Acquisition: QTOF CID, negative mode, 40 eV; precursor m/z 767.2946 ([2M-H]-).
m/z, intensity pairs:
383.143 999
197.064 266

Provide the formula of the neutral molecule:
C21H24N2O3S
Formula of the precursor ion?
C42H47N4O6S2-
Which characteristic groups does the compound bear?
aniline nitrogen; sulfonamide; benzene ring; pyridine
Canonical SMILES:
CCc1cc(=O)c2cc(NS(=O)(=O)c3ccc(CC(C)C)cc3)ccc2[nH]1
